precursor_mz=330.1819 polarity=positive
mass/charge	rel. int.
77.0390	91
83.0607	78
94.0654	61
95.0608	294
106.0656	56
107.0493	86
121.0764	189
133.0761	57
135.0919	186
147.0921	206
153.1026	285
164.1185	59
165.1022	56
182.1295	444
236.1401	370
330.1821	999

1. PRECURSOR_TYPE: [M+H]+
2. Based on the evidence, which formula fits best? C18H23N3O3
3. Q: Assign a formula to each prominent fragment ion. 236.1401 C12H18N3O2+, 182.1295 C9H16N3O+, 153.1026 C8H13N2O+, 147.0921 C9H11N2+, 135.0919 C8H11N2+, 121.0764 C7H9N2+, 95.0608 C5H7N2+, 77.0390 C6H5+
4. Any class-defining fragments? 77.0390 = phenyl
5. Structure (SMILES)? OCC1CN(C(=O)CCOc2ccccc2)CC1c1cnn(C)c1
6. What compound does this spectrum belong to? 1-[(3S,4R)-3-(hydroxymethyl)-4-(1-methyl-1H-pyrazol-4-yl)pyrrolidin-1-yl]-3-phenoxypropan-1-one
7. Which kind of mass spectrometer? Bruker timsTOF Pro 2
8. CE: stepped 20/40/60 eV
9. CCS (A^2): 186.3
